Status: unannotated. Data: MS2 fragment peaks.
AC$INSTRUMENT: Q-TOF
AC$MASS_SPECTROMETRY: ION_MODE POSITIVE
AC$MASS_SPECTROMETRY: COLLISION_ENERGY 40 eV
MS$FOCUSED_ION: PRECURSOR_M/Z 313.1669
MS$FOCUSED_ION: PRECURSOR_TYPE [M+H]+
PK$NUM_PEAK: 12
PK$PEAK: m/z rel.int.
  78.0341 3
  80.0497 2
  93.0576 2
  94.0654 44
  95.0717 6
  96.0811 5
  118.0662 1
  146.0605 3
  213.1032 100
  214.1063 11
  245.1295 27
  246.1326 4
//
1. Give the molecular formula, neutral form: C17H20N4O2
2. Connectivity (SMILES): COC1CC(c2ncc[nH]2)N(CCOc2ccc(C#N)cc2)C1
